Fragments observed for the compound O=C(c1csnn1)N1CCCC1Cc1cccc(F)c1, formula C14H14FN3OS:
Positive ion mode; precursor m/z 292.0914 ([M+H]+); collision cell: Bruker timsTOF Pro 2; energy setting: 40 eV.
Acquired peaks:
Medium, 5-30%:
84.974 / 112.980 [C3HN2OS+] / 115.055 [C9H7+] / 133.045 [C9H6F+] / 146.053 [C10H7F+] / 159.061 [C11H8F+] / 163.092 [C11H12F+] / 178.103 [C11H13FN+] / 188.088 [C12H11FN+] / 202.103
Tall, 30-100%:
109.045 [C7H6F+] / 135.061 [C9H8F+]
Ion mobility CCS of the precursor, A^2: 158.1
